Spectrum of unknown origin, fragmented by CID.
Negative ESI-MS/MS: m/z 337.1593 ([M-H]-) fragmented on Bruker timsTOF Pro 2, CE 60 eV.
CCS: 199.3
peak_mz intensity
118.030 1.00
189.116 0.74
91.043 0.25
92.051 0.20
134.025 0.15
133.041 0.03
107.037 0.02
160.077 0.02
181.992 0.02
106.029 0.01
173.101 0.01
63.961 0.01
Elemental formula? C17H26N2O3S
Identify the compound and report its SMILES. CCC(CC)C(=O)Nc1ccc(S(=O)(=O)NC2CCCC2)cc1
